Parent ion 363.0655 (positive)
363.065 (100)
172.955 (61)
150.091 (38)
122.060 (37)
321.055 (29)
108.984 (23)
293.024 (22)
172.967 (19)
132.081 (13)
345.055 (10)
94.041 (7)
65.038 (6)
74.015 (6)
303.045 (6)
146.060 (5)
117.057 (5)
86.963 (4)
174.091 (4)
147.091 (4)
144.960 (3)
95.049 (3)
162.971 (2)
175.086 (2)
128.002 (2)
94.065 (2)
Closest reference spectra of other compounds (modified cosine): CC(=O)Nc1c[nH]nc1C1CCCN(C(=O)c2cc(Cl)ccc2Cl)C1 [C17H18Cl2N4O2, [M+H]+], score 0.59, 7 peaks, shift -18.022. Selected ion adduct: [M+H]+. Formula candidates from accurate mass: C11H17F3N2O4S2 (+0.1 ppm), C18H16Cl2N2O2 (-1.8 ppm), C13H12F6O5 (-1.8 ppm), C12H5F3N10O (-4.9 ppm), C15H17Cl2FN2O3 (-5.0 ppm); 75 CHNOPSFCl formulas within 5 ppm. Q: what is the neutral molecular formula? C18H16Cl2N2O2. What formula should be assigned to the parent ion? C18H17Cl2N2O2+. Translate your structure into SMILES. CC(=O)N1CCCc2ccc(NC(=O)c3ccc(Cl)cc3Cl)cc21. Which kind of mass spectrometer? Orbitrap ID-X, MSn scans merged into one pseudo-MS2. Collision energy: NCE 20/40/45/60 merged.
